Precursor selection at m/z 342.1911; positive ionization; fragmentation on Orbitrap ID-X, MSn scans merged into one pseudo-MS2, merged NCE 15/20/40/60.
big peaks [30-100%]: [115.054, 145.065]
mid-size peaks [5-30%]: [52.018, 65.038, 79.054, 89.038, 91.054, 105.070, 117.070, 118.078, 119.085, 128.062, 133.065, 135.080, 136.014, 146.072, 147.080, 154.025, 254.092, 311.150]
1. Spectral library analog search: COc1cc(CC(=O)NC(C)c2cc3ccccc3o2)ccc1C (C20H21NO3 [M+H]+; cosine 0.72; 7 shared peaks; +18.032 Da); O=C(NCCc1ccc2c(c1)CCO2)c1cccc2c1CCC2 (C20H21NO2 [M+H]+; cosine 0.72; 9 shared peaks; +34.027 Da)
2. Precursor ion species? [M+H]+
3. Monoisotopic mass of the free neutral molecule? 341.1852
4. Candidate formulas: C13H23F4N5O (-0.1 ppm), C18H31NOS2 (-2.6 ppm), C18H23N5O2 (-4.0 ppm); 17 CHNOPSFCl formulas within 5 ppm
5. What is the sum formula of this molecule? C18H23N5O2
6. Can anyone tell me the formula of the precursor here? C18H24N5O2+
7. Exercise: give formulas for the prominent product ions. 311.150 C17H19N4O2+, 254.092 C14H12N3O2+, 145.065 C10H9O+, 136.014 C5H2N3O2+, 135.080 C9H11O+, 118.078 C9H10+, 115.054 C9H7+, 91.054 C7H7+
8. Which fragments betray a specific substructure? 91.054 = benzyl/tropylium
9. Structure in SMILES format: c1(C(=O)NC2CC2)[nH]ncc1NC(=O)c1cc(C)c(CNC)c(C)c1
